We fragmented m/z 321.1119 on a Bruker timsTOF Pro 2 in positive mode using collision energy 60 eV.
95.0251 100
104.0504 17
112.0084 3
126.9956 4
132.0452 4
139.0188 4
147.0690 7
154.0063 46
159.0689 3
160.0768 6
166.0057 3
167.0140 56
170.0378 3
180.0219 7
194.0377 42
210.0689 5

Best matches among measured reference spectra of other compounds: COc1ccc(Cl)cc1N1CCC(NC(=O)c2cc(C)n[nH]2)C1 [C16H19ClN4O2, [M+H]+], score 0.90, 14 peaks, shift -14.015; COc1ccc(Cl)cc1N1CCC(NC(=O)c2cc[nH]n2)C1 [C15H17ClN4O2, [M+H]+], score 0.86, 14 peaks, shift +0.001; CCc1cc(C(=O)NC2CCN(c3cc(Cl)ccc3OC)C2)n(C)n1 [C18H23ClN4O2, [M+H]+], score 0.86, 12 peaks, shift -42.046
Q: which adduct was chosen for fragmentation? [M+H]+
Calc. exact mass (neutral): 320.1040
Which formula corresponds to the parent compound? C15H17ClN4O2
Formula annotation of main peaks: 194.0377 C10H9ClNO+, 154.0063 C7H5ClNO+, 104.0504 C7H6N+
Note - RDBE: 9
Structural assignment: c1cc(OC)c(N2CCC(NC(=O)c3cn[nH]c3)C2)cc1Cl
So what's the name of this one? N-[1-(5-chloro-2-methoxyphenyl)pyrrolidin-3-yl]-1H-pyrazole-4-carboxamide
